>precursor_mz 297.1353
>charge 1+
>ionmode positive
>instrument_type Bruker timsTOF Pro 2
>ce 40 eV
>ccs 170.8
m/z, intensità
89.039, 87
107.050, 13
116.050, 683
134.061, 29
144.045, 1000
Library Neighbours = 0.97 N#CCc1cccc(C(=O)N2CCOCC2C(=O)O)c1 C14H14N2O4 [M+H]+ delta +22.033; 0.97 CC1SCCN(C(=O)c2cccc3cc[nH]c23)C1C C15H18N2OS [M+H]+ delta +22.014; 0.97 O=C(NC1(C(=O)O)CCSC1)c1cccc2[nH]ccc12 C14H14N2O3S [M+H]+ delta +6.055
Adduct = [M+H]+
Candidate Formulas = C13H25FO2S2 (+0.1 ppm), C16H16N4O2 (+2.4 ppm), C8H17F5N4O2 (+2.9 ppm), C9H13FN10O (+7.6 ppm); 29 CHNOPSFCl formulas within 10 ppm
Formula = C16H16N4O2
Groups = amide; alcohol; nitrile; benzene ring; pyrazole
Smiles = c1ccn(C2C(O)CC2NC(=O)c2cccc(CC#N)c2)n1
